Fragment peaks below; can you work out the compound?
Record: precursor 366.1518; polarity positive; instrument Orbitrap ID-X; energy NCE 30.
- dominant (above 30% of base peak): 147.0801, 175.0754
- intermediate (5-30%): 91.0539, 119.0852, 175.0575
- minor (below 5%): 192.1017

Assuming [M+H]+, subtracting the adduct gives 366.1518 - 1.0073 = 365.1445 Da for the neutral.
Mass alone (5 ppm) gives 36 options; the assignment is C22H23NO2S, error -1.2 ppm, RDBE 12.
Given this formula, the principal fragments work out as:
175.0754 C11H11O2+, loss of C11H13NS
175.0575 C11H11S+, loss of C11H13NO2
147.0801 C10H11O+, loss of C12H13NOS
119.0852 C9H11+, loss of C13H13NO2S
91.0539 C7H7+, loss of C15H17NO2S
Fragment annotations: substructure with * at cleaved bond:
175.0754 *C(=O)C1(c2ccccc2OC)CC1
175.0575 *C(C)Cc1csc2ccccc12
147.0801 *C1(c2ccccc2OC)CC1
119.0852 *c1ccccc1C1(*)CC1
Formula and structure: C22H23NO2S; COc1ccccc1C1(C(=O)NC(C)Cc2csc3ccccc23)CC1
